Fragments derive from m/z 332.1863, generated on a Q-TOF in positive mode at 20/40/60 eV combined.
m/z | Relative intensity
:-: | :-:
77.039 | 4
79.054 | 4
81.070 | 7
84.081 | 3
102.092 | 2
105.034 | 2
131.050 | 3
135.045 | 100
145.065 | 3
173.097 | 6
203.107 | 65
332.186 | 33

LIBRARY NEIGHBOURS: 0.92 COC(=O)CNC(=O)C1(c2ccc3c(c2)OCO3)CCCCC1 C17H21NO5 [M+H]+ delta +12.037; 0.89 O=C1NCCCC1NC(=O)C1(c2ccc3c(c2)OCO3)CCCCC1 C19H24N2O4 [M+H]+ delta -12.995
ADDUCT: [M+H]+
FORMULA: C19H25NO4
FRAGMENTS: 203.107 C13H15O2+; 135.045 C8H7O2+; 81.070 C6H9+
RDBE: 8
SMILES: O=C(N1CCC(O)CC1)C1(c2ccc3c(c2)OCO3)CCCCC1
